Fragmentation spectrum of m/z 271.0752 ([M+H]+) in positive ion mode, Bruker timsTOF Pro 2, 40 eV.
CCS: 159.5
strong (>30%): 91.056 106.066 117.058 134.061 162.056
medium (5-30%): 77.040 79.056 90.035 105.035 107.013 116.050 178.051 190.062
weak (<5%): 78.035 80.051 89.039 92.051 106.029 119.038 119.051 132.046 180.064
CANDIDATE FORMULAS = C11H20ClFS2 (+0.1 ppm), C11H14N2O4S (+1.8 ppm), C8H15FN2O5S (-2.4 ppm), C6H15ClN6O2S (+5.0 ppm); 39 CHNOPSFCl formulas within 10 ppm
FORMULA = C11H14N2O4S
SMILES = CN(C)S(=O)(=O)c1ccc(N2CCOC2=O)cc1
NAME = N,N-dimethyl-4-(2-oxo-1,3-oxazolidin-3-yl)benzene-1-sulfonamide
